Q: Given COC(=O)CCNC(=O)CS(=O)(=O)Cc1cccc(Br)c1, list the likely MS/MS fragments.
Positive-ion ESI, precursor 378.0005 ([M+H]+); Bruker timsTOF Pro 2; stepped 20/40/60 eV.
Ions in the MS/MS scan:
(345.9752, 49) / (303.9645, 12) / (240.0018, 6) / (168.9653, 100) / (90.0469, 12)
(89.0391, 6)
Collision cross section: 169.0
